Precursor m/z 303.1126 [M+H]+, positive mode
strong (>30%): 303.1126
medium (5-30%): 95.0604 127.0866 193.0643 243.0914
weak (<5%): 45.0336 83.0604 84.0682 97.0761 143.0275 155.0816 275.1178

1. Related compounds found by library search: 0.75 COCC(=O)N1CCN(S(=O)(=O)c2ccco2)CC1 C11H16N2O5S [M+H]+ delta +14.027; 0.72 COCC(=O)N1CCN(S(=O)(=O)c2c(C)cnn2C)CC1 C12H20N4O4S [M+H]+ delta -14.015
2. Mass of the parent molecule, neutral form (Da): 302.1049
3. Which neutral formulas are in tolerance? C11H18N4O4S (+1.5 ppm), C9H20F2N4OS2 (+2.2 ppm), C9H20FN2O6P (+3.4 ppm); 26 CHNOPSFCl formulas within 5 ppm
4. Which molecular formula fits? C11H18N4O4S
5. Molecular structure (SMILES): COCC(=O)N1CCN(S(=O)(=O)c2cn(C)cn2)CC1
6. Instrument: Orbitrap ID-X
7. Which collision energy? NCE 20%
